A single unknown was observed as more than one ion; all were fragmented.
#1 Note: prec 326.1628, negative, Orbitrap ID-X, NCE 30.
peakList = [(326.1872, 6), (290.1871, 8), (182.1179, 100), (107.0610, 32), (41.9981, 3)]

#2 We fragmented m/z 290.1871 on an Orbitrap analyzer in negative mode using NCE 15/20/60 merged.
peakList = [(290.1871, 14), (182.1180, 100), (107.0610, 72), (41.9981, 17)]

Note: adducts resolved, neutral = 291.1934 from 326.1628 as [M+Cl]-, 291.1944 from 290.1871 as [M-H]-.
Suggest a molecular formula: C16H25N3O2. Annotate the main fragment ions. from the [M+Cl]- precursor, 290.1871 C16H24N3O2-, 182.1179 C10H16NO2-, 107.0610 C6H7N2-, 41.9981 CNO-. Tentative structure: Cc1cnccc1NC(=O)NC(C)(CO)C1CCCCC1.
